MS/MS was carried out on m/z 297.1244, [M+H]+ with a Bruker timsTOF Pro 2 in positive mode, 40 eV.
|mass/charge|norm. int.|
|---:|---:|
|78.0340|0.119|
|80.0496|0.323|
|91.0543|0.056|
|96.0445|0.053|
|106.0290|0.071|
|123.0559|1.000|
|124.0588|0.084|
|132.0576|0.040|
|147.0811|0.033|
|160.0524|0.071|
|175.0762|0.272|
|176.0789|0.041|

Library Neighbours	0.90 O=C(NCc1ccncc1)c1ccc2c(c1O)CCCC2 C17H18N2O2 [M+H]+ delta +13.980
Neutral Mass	296.1161
Formula	C17H16N2O3
Fragments	175.0762 C11H11O2+, 123.0559 C6H7N2O+, 80.0496 C5H6N+
Groups	amide, methoxy, benzene ring, pyridine, furan
Smiles	COc1cccc2cc(C(C)NC(=O)c3cccnc3)oc12
Name	N-[1-(7-methoxy-1-benzofuran-2-yl)ethyl]pyridine-3-carboxamide
